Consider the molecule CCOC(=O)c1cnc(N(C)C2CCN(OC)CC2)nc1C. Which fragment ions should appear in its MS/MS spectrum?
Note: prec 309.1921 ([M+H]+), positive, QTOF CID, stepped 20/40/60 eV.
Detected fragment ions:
high, > 30 %: 114.092 82.065 309.193
mid, 5–30 %: 196.109 80.050 168.078 86.060 84.081 67.042 150.067
low, ≤ 5 %: 85.065
CCS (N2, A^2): 173.9
